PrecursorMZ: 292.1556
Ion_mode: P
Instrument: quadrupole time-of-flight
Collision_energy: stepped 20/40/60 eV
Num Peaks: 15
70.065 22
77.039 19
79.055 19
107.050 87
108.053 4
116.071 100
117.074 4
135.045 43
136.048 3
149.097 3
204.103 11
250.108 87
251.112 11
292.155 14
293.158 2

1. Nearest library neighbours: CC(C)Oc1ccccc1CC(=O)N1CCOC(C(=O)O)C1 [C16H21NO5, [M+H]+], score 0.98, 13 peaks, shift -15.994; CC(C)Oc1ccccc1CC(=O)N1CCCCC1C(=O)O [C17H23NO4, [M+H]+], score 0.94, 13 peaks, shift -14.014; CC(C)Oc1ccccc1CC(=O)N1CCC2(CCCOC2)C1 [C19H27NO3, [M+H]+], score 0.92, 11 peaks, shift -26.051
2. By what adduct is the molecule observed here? [M+H]+
3. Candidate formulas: C13H22FNO5 (+0.4 ppm), C14H18FN5O (-4.2 ppm), C16H21NO4 (+4.3 ppm), C13H25NO4S (-7.2 ppm); 18 CHNOPSFCl formulas within 10 ppm
4. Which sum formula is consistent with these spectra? C16H21NO4
5. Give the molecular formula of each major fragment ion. 250.108 C13H16NO4+, 116.071 C5H10NO2+, 107.050 C7H7O+
6. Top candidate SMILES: CC(C)Oc1ccccc1CC(=O)N1CCCC1C(=O)O
